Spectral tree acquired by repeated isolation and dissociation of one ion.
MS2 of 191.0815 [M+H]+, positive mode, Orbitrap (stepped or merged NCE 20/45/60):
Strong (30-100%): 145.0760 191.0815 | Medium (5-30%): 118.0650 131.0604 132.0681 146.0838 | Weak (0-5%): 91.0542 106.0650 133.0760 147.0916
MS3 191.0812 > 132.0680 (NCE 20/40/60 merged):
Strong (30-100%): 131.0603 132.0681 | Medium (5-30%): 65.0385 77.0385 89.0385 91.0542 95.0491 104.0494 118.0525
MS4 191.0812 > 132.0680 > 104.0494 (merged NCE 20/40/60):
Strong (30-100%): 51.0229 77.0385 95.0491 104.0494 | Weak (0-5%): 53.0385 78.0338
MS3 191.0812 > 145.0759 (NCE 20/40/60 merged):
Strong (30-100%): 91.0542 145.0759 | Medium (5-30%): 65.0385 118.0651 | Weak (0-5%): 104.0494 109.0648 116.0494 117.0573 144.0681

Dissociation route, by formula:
C10H11N2O2+ -(C2H3O2)-> C8H8N2+ -(CH2N)-> C7H6N+
C10H11N2O2+ -(CH2O2)-> C9H9N2+
1. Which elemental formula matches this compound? C10H10N2O2
2. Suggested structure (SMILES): Cc1ccc2ncn(CC(=O)O)c2c1
3. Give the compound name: 2-(6-methyl-1H-1,3-benzodiazol-1-yl)acetic acid
